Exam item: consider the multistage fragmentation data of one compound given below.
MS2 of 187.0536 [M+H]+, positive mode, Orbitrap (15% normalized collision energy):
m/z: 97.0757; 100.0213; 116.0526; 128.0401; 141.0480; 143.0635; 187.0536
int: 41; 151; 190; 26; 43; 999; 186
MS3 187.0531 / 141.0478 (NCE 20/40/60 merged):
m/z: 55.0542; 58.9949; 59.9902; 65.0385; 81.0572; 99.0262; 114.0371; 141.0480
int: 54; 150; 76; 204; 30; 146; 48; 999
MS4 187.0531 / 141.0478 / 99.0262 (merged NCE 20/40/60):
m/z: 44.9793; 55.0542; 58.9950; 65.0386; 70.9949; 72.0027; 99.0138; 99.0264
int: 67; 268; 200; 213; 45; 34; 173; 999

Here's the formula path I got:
C7H11N2O2S+, minus CH2O2 gives C6H9N2S+, minus CH2N2 gives C5H7S+
Question: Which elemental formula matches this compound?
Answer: C7H10N2O2S
Question: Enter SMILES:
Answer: CN(C)C(C(=O)O)c1cscn1
